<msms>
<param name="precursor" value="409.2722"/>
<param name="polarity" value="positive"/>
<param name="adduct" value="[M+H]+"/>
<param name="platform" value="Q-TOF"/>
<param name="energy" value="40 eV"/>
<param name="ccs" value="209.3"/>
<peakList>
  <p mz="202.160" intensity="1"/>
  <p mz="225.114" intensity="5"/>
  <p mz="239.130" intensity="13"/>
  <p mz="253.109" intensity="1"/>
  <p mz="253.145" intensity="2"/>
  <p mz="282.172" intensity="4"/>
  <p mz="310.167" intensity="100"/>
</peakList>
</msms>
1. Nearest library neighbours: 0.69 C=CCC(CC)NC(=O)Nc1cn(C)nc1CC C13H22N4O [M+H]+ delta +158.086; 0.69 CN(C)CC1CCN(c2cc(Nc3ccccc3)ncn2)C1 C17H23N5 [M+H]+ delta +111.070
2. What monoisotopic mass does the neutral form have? 408.2638
3. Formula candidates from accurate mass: C23H32N6O (+2.9 ppm), C19H37FN2O6 (+3.3 ppm), C15H36N8O3S (+4.4 ppm), C21H38F2O5 (-9.3 ppm), C23H37FN2OS (+9.5 ppm); 44 CHNOPSFCl formulas within 10 ppm
4. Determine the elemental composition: C23H32N6O
5. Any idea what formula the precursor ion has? C23H33N6O+
6. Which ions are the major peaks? 310.167 C17H20N5O+, 282.172 C16H20N5+, 239.130 C14H15N4+, 225.114 C13H13N4+
7. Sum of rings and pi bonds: 11
8. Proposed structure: C1(C)CCN(C(CNc2cc(N3CCN(C)C(=O)C3)ncn2)c2ccccc2)CC1
